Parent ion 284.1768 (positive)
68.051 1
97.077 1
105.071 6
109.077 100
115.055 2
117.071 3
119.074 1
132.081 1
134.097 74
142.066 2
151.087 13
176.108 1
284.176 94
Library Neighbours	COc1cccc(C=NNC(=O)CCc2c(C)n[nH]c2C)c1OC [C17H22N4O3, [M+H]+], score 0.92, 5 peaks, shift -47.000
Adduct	[M+H]+
Candidate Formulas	C16H26ClNO (-2.7 ppm), C17H21N3O (+3.7 ppm), C9H25N5O3S (+6.0 ppm), C12H27FNO3P (-6.1 ppm); 14 CHNOPSFCl formulas within 10 ppm
Formula	C17H21N3O
Fragments	151.087 C8H11N2O+, 134.097 C9H12N+, 109.077 C6H9N2+
Groups	amide; benzene ring; pyrazole
Smiles	Cc1n[nH]c(C)c1CCC(=O)N1CCc2ccccc2C1
Instrument	Bruker timsTOF Pro 2
Collision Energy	stepped 20/40/60 eV
